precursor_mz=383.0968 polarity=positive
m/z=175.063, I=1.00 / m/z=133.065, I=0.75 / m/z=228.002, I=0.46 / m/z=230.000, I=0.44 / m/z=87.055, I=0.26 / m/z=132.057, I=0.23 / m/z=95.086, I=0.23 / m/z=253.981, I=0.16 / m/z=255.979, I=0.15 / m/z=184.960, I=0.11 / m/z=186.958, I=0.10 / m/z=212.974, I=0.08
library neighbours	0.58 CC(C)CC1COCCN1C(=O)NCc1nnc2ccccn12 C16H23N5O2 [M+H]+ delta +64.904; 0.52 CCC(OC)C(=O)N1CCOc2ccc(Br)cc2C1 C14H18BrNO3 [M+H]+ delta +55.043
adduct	[M+H]+
formula	C17H23BrN2O3
groups	alcohol, urea, benzene ring, aryl bromide
smiles	c1(Br)ccc2c(c1)OCCN(C(=O)NC1CCCC1CCO)C2
instrument	Bruker timsTOF Pro 2
collision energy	40 eV
ccs	179.6
